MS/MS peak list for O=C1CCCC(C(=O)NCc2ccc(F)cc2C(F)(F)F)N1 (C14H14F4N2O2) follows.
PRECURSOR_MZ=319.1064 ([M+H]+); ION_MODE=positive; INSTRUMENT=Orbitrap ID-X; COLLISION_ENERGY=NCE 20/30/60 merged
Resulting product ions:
98.060/100 [C5H8NO+]
55.018/39 [C3H3O+]
177.032/30 [C8H5F4+]
319.107/29 [C14H15F4N2O2+]
70.065/15 [C4H8N+]
194.059/13 [C8H8F4N+]
84.081/8 [C5H10N+]
127.035/6 [C7H5F2+]
190.032/5
55.054/3 [C4H7+]
